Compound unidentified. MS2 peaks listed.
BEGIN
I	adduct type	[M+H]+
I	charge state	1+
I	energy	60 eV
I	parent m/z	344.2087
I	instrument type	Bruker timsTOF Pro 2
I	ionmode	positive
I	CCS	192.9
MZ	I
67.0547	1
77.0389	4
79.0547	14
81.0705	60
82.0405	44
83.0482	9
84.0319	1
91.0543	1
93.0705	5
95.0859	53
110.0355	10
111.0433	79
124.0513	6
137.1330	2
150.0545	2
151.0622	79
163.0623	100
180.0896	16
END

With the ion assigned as [M+H]+, the free molecule has mass 344.2087 - 1.0073 = 343.2014.
There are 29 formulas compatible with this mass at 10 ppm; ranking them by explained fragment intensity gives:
C15H26FN5O3 -1.6 ppm, 100%
C18H25N5O2 +1.7 ppm, 100%
C16H30N3O3P -3.1 ppm, 100%
C13H26ClN9 +4.2 ppm, 100%
Product-ion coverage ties C18H25N5O2 with C13H26ClN9; formula assigned as C18H25N5O2 (+1.7 ppm, RDBE 9).
Major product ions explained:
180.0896 C7H10N5O+, loss of C11H16O
163.0623 C7H7N4O+, loss of C11H19NO
151.0622 C6H7N4O+, loss of C12H19NO
95.0859 C7H11+, loss of C11H15N5O2
81.0705 C6H9+, loss of C12H17N5O2
Cleaved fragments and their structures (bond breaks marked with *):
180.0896 *NCCc1nnc2c(=O)[nH]ccn12
163.0623 *CCc1nnc2c(=O)[nH]ccn12
151.0622 *Cc1nnc2c(=O)[nH]ccn12
81.0705 *C1CCCCC1*
These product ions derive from C(Cc1nnc2c(=O)[nH]ccn12)NC(=O)C1CCC2CCCCC2C1, molecular formula C18H25N5O2.
